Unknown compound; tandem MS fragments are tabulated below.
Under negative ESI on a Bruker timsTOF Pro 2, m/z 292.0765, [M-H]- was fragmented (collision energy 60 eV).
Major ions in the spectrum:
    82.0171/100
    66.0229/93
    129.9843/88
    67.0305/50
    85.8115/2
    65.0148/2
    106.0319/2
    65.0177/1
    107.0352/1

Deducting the [M-H]- adduct from the precursor gives 292.0765 + 1.0073 = 293.0838 Da.
Taking C13H15N3O3S from the 43 candidates at 10 ppm (+1.2 ppm error, RDBE 8).
Can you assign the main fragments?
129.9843 C3H2N2O2S-, loss of C10H12NO
67.0305 C3H3N2-, loss of C10H11NO3S
66.0229 C3H2N2-, loss of C10H12NO3S
These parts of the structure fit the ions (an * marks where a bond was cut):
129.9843 *S(=O)(=O)c1cn[nH]c1
67.0305 *c1cn[nH]c1
66.0229 *c1cn[nH]c1
It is N-[2-(cyclopropylmethoxy)phenyl]-1H-pyrazole-4-sulfonamide, C13H15N3O3S; SMILES string O=S(=O)(Nc1ccccc1OCC1CC1)c1cn[nH]c1.
